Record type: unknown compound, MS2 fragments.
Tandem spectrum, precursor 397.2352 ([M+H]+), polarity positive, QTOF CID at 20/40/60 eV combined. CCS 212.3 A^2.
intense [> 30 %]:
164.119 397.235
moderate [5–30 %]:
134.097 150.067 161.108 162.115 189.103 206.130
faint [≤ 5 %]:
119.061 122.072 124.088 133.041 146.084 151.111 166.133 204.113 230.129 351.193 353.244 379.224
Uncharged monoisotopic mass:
396.2274
Interpret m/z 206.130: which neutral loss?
C10H13N3O
Neutral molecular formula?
C21H28N6O2
Functional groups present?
amide, lactam, pyridine, pyrrolidine, pyrazole
Structure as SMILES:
Cc1cc(N2CCCC(NC(=O)c3ccnc(N4CCC(C)C4)c3)C2=O)n(C)n1
